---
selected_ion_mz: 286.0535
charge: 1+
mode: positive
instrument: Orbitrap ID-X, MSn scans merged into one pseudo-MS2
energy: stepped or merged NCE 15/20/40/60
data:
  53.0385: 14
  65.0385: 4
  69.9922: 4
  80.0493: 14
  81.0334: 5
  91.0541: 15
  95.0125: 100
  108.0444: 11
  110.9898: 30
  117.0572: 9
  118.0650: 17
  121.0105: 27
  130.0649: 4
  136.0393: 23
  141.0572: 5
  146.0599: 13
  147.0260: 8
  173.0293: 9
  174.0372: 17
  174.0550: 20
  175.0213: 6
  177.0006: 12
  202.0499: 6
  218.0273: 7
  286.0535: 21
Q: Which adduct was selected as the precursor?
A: [M+H-H2O]+
Q: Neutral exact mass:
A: 303.0565
Q: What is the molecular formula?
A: C15H13NO4S
Q: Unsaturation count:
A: 10
Q: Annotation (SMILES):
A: O=C(NCC(O)c1ccc(-c2cccs2)o1)c1ccco1
